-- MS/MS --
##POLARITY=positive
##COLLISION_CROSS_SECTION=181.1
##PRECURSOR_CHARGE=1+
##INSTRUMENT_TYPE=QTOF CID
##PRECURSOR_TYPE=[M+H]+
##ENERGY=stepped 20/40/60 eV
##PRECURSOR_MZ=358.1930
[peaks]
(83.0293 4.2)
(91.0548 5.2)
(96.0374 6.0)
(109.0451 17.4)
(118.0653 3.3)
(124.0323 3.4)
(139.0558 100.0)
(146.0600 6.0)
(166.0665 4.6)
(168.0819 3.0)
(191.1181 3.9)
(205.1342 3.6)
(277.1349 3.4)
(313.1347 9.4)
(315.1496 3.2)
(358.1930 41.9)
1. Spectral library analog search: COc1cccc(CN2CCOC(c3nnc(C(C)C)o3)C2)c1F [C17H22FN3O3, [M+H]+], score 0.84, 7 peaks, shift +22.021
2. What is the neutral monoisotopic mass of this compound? 357.1853
3. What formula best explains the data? C20H24FN3O2
4. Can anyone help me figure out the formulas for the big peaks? 313.1347 C18H18FN2O2+; 146.0600 C9H8NO+; 139.0558 C8H8FO+; 109.0451 C7H6F+; 96.0374 C6H5F+
5. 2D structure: CCN1C(=O)CC(CNCc2cccc(OC)c2F)C1c1cccnc1
